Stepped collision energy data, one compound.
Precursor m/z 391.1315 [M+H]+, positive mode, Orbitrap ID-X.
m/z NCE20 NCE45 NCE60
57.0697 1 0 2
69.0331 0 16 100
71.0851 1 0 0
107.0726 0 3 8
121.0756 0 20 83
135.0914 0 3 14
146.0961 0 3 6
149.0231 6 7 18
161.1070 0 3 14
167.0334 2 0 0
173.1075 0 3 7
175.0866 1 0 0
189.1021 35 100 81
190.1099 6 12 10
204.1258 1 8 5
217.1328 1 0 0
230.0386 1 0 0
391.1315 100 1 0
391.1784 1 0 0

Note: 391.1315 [C19H23N2O5S+] is the top peak at low CE, replaced by 69.0331 [C4H5O+] once the energy is high.
- Can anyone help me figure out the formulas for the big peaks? 190.1099 C11H14N2O+, 189.1021 C11H13N2O+, 161.1070 C10H13N2+, 135.0914 C8H11N2+, 121.0756 C7H9N2+, 69.0331 C4H5O+
- Elemental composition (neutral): C19H22N2O5S
- Translate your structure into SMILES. COc1ccc(S(=O)(=O)Nc2ccc(N3CCCC3=O)c(C)c2)cc1OC
